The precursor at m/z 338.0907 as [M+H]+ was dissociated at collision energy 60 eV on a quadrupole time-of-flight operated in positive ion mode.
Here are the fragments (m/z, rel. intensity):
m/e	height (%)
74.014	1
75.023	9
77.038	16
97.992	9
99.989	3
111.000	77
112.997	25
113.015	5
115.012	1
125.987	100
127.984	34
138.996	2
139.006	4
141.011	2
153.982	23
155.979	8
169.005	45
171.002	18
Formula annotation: C15H16ClN3O4. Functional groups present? amide, alcohol, methoxy, benzene ring, pyrrolidine, aryl chloride. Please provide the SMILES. COc1ccc(Cl)cc1C(=O)N1CC(O)CC1c1nc(C)no1. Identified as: (3R,5R)-1-(5-chloro-2-methoxybenzoyl)-5-(3-methyl-1,2,4-oxadiazol-5-yl)pyrrolidin-3-ol.
